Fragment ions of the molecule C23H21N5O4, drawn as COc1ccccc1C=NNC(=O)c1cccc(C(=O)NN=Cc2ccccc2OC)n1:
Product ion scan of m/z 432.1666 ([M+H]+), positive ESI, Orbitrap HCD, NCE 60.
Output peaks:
(65.038 25);(78.033 16);(79.054 68);(91.054 21);(95.049 39);(96.044 100);(104.013 13);(105.044 56);(106.065 20);(107.049 98);(119.049 16);(120.044 23);(121.039 20);(124.039 30);(134.060 49);(137.034 14);(140.034 78);(167.045 24);(197.083 11);(222.066 12)
